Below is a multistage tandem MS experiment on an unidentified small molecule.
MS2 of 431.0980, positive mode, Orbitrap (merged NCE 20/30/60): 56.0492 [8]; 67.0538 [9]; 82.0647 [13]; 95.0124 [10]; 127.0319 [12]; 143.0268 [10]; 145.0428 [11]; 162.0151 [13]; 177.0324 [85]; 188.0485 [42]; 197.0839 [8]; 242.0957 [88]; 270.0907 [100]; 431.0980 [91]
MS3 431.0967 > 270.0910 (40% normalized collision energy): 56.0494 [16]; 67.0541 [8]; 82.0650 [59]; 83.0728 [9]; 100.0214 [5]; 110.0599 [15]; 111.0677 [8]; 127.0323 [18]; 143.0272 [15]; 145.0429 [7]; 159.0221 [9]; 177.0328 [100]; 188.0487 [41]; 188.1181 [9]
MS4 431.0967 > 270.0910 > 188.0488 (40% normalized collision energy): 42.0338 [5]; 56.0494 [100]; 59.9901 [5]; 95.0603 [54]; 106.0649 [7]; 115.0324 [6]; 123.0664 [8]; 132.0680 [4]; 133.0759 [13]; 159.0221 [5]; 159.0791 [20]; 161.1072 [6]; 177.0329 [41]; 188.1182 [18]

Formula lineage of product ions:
C15H23N6O3S3+ -(C4H7N3S2)-> C11H16N3O3S+ -(C5H6O)-> C6H10N3O2S+
1. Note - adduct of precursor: [M+H]+
2. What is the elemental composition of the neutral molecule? C15H22N6O3S3
3. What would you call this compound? 1-[(1-ETHYL-1H-IMIDAZOL-4-YL)SULFONYL]-N-[5-(ETHYLSULFANYL)-1,3,4-THIADIAZOL-2-YL]PIPERIDINE-4-CARBOXAMIDE
4. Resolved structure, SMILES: CCSc1nnc(NC(=O)C2CCN(S(=O)(=O)c3cn(CC)cn3)CC2)s1
